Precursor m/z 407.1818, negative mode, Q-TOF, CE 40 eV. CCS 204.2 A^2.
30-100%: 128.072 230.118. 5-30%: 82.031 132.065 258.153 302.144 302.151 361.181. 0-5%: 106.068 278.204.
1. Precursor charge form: [M+HCOO]-
2. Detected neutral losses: CH2O2 (formic acid from the adduct) to 361.181
3. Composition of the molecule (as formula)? C19H26N2O5
4. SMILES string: C1CN(C(=O)CC(NC(C)=O)c2ccccc2OCC)CC1(C)C(=O)O
